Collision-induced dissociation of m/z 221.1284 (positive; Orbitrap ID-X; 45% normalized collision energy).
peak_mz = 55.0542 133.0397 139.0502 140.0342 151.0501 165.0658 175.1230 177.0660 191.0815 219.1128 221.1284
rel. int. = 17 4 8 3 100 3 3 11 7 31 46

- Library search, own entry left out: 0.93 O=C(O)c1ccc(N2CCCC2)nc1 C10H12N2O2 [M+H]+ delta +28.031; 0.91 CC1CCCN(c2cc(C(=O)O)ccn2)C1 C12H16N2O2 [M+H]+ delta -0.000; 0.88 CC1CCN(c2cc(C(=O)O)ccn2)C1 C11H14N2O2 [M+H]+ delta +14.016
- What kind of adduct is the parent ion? [M+H]+
- Formulas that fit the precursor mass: C12H16N2O2 (-0.2 ppm), C7H17ClN6 (+3.6 ppm)
- Elemental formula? C12H16N2O2
- The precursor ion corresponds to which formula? C12H17N2O2+
- What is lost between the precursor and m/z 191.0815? C2H6
- Total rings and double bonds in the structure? 6
- So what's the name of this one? 6-(4-methylpiperidin-1-yl)pyridine-3-carboxylic acid
- Best-matching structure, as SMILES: CC1CCN(c2ccc(C(=O)O)cn2)CC1
